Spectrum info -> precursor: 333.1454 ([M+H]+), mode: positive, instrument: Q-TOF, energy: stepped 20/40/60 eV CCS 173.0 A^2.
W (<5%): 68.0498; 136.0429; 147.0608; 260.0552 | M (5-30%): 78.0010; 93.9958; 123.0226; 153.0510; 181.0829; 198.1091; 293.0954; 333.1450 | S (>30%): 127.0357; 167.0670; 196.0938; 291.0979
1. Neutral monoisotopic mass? 332.1370
2. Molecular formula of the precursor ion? C15H23F2N2O2S+
3. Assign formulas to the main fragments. 291.0979 C12H17F2N2O2S+; 196.0938 C11H12F2N+; 167.0670 C10H9F2+; 127.0357 C7H5F2+; 93.9958 CH4NO2S+
4. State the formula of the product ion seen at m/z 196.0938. C11H12F2N+
5. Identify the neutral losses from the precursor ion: C3H6 (propene) to 291.0979
6. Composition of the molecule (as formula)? C15H22F2N2O2S
7. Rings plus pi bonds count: 5
8. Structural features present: sulfonamide; benzene ring; piperidine; aryl fluoride
9. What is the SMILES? c1(C2CCCN(S(=O)(=O)N(C)C(C)C)C2)cc(F)ccc1F
